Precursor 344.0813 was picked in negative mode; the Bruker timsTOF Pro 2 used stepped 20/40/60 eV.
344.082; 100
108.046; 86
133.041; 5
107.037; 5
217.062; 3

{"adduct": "[M-H]-", "neutral_mass": "345.0880", "candidate_formulas": "C17H16ClN3O3 (+1.6 ppm), C15H13ClFN7 (-5.6 ppm), C9H17F2N5O5S (-9.5 ppm); 85 CHNOPSFCl formulas within 10 ppm", "formula": "C17H16ClN3O3", "smiles": "Cc1cc(=O)[nH]cc1C(=O)NC1CCN(c2ccccc2Cl)C1=O"}
